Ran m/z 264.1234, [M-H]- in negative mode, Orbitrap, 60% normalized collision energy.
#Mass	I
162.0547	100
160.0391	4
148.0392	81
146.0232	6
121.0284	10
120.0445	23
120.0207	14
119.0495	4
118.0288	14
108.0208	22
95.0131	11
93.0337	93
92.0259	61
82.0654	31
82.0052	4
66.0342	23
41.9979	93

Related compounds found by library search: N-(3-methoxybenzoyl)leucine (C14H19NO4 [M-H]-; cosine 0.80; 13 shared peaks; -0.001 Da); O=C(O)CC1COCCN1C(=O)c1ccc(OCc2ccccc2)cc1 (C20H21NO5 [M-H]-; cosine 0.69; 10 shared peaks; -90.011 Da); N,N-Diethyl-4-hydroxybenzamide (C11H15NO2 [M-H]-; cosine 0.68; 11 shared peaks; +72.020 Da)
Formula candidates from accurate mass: C9H20ClN5O2 (+0.5 ppm), C8H20N5O3P (+1.1 ppm), C15H20FNS (+2.4 ppm), C14H19NO4 (-2.8 ppm), C7H16FN7O3 (+3.1 ppm); 6 CHNOPSFCl formulas within 5 ppm
So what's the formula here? C14H19NO4
Title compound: (2R)-2-[(4-methoxyphenyl)formamido]-4-methylpentanoic acid
Structure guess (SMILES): COc1ccc(C(=O)NC(CC(C)C)C(=O)O)cc1
